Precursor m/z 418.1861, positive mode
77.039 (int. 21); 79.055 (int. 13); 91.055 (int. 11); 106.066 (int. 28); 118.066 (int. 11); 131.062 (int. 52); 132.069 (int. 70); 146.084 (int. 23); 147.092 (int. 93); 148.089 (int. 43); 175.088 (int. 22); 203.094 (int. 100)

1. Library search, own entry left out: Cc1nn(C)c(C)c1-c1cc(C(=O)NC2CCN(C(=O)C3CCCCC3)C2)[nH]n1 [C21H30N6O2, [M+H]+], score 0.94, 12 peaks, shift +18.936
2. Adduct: [M+H]+
3. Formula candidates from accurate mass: C12H25F2N7O7 (+1.1 ppm), C21H22F3N5O (+2.8 ppm), C21H27F4NOS (+9.3 ppm); 117 CHNOPSFCl formulas within 10 ppm
4. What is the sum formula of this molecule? C21H22F3N5O
5. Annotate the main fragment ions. 203.094 C10H11N4O+, 91.055 C7H7+, 77.039 C6H5+
6. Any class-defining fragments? 91.055 = benzyl/tropylium; 77.039 = phenyl
7. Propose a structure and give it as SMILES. c1(C2CC(NC(=O)c3cc(-c4c(C)nn(C)c4C)n[nH]3)C2)ccc(C(F)(F)F)cc1
8. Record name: 1',3',5'-trimethyl-N-[(1r,3r)-3-[4-(trifluoromethyl)phenyl]cyclobutyl]-1H,1'H-[3,4'-bipyrazole]-5-carboxamide
9. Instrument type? Bruker timsTOF Pro 2
10. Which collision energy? 60 eV
11. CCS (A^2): 214.8
